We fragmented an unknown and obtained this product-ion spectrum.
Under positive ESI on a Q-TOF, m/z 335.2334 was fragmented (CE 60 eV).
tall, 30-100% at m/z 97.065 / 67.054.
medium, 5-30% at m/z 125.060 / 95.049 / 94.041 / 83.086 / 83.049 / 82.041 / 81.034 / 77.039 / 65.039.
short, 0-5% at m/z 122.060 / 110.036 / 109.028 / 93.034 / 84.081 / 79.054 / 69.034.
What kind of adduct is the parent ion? [M+H]+
How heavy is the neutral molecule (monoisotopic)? 334.2256
The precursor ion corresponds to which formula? C19H31N2O3+
Note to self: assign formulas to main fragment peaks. 125.060 C7H9O2+, 97.065 C6H9O+, 94.041 C6H6O+, 83.049 C5H7O+, 82.041 C5H6O+, 81.034 C5H5O+, 67.054 C5H7+, 65.039 C5H5+
Interpret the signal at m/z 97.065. C6H9O+
Assign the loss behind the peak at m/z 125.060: C12H22N2O
Formula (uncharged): C19H30N2O3
Sum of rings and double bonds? 6
Q: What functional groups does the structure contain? amide; methoxy; tertiary amine; piperidine; furan
Canonical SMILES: COCc1ccc(CN2CCC(NC(=O)C3CCCCC3)CC2)o1
